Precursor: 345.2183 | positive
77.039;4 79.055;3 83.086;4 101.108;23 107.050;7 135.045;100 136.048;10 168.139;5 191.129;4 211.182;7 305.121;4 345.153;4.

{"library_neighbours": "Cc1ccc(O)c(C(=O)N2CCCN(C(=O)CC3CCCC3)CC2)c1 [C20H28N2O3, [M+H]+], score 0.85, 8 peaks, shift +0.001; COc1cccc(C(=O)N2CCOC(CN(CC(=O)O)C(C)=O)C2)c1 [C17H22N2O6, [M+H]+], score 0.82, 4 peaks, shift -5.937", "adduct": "[M+H]+", "neutral_mass": "344.2100", "formula": "C20H28N2O3", "rdbe": "8", "smiles": "Cc1cc(C(=O)N2CCCN(C(=O)CC3CCCC3)CC2)ccc1O", "name": "2-cyclopentyl-1-[4-(4-hydroxy-3-methylbenzoyl)-1,4-diazepan-1-yl]ethan-1-one", "instrument": "Bruker timsTOF Pro 2", "collision_energy": "40 eV", "ccs": "185.4"}
